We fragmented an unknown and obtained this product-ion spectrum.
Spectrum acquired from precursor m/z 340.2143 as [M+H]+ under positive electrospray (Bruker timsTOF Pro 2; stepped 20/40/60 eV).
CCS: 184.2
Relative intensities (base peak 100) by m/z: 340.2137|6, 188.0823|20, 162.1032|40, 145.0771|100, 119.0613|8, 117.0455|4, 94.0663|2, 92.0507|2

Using [M+H]+, the arithmetic 340.2143 - 1.0073 gives 339.2070 Da for M.
Against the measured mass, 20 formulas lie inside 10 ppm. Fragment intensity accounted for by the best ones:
C16H26FN5O2 -0.1 ppm, 86%
C17H30N3O2P -1.6 ppm, 89%
C19H25N5O +3.3 ppm, 86%
C16H29N5OS -6.7 ppm, 86%
Parsimony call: C19H25N5O (+3.3 ppm, RDBE 10) beats C17H30N3O2P, which covers the fragments equally but needs more heteroatom kinds.
Peak-by-peak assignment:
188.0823 C10H10N3O+, loss of C9H16N2
162.1032 C9H12N3+, loss of C10H14N2O
145.0771 C9H9N2+, loss of C10H17N3O
119.0613 C7H7N2+, loss of C12H19N3O
117.0455 C7H5N2+, loss of C12H21N3O
Bond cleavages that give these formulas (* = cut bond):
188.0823 *C(=O)NCc1cn2c(C)cccc2n1
162.1032 *NCc1cn2c(C)cccc2n1
145.0771 *Cc1cn2c(C)cccc2n1
119.0613 *c1cn2c(*)cccc2n1
Confirmed: Cc1cccc2nc(CNC(=O)NC(C)CCc3cccn3C)cn12 (C19H25N5O).
